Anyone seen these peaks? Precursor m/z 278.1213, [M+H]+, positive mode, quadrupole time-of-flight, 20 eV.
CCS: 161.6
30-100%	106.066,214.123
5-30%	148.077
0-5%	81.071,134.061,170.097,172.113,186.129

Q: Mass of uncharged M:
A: 277.1136
Q: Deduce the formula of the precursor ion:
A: C15H20NO2S+
Q: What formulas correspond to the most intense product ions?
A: 214.123 C14H16NO+; 172.113 C12H14N+; 148.077 C9H10NO+; 106.066 C7H8N+; 81.071 C6H9+
Q: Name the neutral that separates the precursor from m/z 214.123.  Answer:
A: CH4OS
Q: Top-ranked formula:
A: C15H19NO2S
Q: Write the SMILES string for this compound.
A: CS(=O)Cc1ccccc1NC(=O)CC1C=CCC1
